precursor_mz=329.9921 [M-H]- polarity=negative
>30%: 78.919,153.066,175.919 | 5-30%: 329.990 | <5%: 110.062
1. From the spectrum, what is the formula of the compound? C11H14BrN3O2S
2. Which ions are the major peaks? 175.919 C4H3BrNS-, 153.066 C7H9N2O2-, 110.062 C6H8NO-, 78.919 Br-
3. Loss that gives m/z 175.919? C7H10N2O2
4. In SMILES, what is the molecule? NC(=O)CC1CC(NC(=O)Nc2cscc2Br)C1
5. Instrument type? Bruker timsTOF Pro 2
6. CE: 20/40/60 eV combined
7. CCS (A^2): 167.1
